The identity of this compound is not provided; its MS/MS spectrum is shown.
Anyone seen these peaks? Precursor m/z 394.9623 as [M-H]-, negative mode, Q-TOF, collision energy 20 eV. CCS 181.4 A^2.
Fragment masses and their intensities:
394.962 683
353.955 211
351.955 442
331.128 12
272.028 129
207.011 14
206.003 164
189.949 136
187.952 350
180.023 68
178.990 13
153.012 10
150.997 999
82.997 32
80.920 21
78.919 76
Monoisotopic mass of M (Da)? 395.9692. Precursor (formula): C14H9BrFN4O2S-. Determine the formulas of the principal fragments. 206.003 C8H4N3O2S-, 187.952 C6H4BrFN-, 150.997 C6H3N2OS-. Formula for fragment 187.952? C6H4BrFN-. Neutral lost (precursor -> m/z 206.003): C6H5BrFN. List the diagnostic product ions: 78.919 = bromide. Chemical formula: C14H10BrFN4O2S. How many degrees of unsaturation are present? 11. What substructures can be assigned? urea; benzene ring; thiophene; aryl fluoride; aryl bromide. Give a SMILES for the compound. O=C(NCc1noc(-c2cccs2)n1)Nc1ccc(F)cc1Br. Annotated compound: 1-(2-bromo-4-fluorophenyl)-3-{[5-(thiophen-2-yl)-1,2,4-oxadiazol-3-yl]methyl}urea.
